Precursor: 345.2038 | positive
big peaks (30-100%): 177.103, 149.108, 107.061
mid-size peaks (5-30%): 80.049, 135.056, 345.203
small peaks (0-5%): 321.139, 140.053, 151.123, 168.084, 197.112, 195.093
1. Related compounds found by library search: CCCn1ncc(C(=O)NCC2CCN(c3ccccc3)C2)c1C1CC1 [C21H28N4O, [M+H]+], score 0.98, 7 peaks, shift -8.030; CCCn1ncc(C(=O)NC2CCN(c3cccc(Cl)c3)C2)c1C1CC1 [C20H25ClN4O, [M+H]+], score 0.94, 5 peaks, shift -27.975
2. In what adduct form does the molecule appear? [M+H]+
3. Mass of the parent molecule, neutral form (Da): 344.1961
4. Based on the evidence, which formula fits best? C17H24N6O2
5. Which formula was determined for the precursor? C17H25N6O2+
6. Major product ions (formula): 177.103 C10H13N2O+, 149.108 C9H13N2+, 135.056 C7H7N2O+, 107.061 C6H7N2+, 80.049 C5H6N+
7. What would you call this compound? 5-[1-(5-cyclopropyl-1-propyl-1H-pyrazole-4-carbonyl)piperidin-3-yl]-2,3-dihydro-1H-1,2,4-triazol-3-one
8. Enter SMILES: C(C)Cn1ncc(C(=O)N2CCCC(c3nc(=O)[nH][nH]3)C2)c1C1CC1
9. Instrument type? Bruker timsTOF Pro 2
10. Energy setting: 20/40/60 eV combined
11. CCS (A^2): 184.1
